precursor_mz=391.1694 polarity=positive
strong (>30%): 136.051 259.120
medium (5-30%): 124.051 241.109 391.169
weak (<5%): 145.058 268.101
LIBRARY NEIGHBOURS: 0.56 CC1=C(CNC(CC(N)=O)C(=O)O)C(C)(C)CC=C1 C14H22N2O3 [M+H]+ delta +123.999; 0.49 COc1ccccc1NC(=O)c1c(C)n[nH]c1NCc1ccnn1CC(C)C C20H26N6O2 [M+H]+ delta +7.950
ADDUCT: [M+H]+
NEUTRAL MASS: 390.1616
CANDIDATE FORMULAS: C18H20F2N6O2 (+1.4 ppm), C17H33ClF2OS2 (-2.1 ppm), C14H29Cl2FN4O3 (+5.3 ppm); 118 CHNOPSFCl formulas within 10 ppm
FORMULA: C18H20F2N6O2
GROUPS: amide; methoxy; benzene ring; pyrazole
SMILES: c1cccc(NC(=O)c2c(C)n[nH]c2NCc2cnn(CC(F)F)c2)c1OC
INSTRUMENT: Bruker timsTOF Pro 2
COLLISION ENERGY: 20 eV
CCS: 195.0
